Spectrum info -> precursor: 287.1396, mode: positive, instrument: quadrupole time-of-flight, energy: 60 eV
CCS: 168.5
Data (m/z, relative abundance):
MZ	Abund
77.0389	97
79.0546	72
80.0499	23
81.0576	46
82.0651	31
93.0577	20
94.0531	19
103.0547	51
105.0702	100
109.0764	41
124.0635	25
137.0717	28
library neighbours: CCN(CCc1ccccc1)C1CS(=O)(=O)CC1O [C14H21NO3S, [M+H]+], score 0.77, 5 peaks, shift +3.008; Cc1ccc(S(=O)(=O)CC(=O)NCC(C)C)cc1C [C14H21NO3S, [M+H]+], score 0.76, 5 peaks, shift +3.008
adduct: [M+H]+
formula: C16H18N2O3
fragments: 137.0717 C7H9N2O+, 109.0764 C6H9N2+, 105.0702 C8H9+, 103.0547 C8H7+, 82.0651 C5H8N+, 81.0576 C5H7N+, 79.0546 C6H7+, 77.0389 C6H5+
diagnostic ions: 77.0389 = phenyl
rdbe: 9
groups: amide, benzene ring, pyridine
smiles: c1ccc(C)c(OCC(=O)Nc2cccn(C)c2=O)c1C
